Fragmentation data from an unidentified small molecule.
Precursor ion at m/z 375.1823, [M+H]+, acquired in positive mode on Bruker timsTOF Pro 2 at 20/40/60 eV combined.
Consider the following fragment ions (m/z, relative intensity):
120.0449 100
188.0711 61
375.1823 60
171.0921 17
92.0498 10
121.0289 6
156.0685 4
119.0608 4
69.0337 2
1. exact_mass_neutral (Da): 374.1743
2. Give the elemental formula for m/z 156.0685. C10H8N2+
3. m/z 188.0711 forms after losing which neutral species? C11H13N3
4. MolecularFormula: C22H22N4O2
5. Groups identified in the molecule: amide; benzene ring; pyrrolidine; imidazole
6. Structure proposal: O=C(Nc1ccc(C(=O)N2CCCC2c2nc3ccccc3[nH]2)cc1)C1CC1
7. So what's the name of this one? N-{4-[2-(1H-1,3-benzodiazol-2-yl)pyrrolidine-1-carbonyl]phenyl}cyclopropanecarboxamide
